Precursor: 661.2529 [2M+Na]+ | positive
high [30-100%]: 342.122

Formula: C19H17N3O2
Fragments: 342.122 C19H17N3NaO2+
Rdbe: 13
Instrument: Bruker timsTOF Pro 2
Collision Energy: 40 eV
Ccs: 252.7
